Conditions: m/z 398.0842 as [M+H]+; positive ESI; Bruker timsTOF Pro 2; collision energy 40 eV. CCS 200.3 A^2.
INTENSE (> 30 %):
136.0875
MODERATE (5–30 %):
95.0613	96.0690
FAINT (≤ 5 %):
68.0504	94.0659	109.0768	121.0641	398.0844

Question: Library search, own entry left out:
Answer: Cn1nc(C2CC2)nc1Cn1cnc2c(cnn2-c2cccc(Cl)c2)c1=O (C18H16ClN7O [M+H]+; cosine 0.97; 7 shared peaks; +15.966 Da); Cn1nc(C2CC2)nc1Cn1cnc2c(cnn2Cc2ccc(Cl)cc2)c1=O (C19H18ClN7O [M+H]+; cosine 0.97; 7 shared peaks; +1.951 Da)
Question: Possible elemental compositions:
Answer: C19H16ClN5OS (+1.3 ppm), C15H15N3O10 (+3.0 ppm), C15H22Cl2FN3O2S (-6.2 ppm); 189 CHNOPSFCl formulas within 10 ppm
Question: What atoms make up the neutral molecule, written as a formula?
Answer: C19H16ClN5OS
Question: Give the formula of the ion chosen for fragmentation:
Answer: C19H17ClN5OS+
Question: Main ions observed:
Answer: 136.0875 C7H10N3+
Question: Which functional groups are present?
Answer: benzene ring, thiophene, pyrimidine, aryl chloride
Question: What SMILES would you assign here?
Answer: Cn1nc(C2CC2)nc1Cn1cnc2cc(-c3ccc(Cl)cc3)sc2c1=O
